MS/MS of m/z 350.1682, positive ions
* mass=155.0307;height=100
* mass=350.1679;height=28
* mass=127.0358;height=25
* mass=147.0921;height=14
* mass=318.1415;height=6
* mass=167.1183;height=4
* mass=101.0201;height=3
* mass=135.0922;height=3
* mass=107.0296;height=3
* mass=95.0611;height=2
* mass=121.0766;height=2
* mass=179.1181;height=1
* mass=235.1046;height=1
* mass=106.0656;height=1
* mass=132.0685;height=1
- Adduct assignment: [M+H]+
- Which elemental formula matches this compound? C18H21F2N3O2
- Identify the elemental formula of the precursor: C18H22F2N3O2+
- Peak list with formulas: 155.0307 C8H5F2O+, 147.0921 C9H11N2+, 127.0358 C7H5F2+
- Which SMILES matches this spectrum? COCC1CN(C(=O)c2cc(C)c(F)cc2F)CC1c1cnn(C)c1
- Instrument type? Bruker timsTOF Pro 2
- Energy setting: stepped 20/40/60 eV
- CCS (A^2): 183.6
